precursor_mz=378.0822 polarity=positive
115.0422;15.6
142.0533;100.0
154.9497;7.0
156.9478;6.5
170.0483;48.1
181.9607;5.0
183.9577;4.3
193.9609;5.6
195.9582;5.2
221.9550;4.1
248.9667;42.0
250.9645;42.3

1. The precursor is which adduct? [M+H]+
2. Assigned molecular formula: C17H20BrN3O2
3. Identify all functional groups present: amide; benzene ring; pyrazole; aryl bromide
4. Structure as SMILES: n1cc(C(=O)N(CC)CC2CCOC2)cn1-c1ccc(Br)cc1
5. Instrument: Bruker timsTOF Pro 2
6. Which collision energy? 60 eV
7. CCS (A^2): 184.0
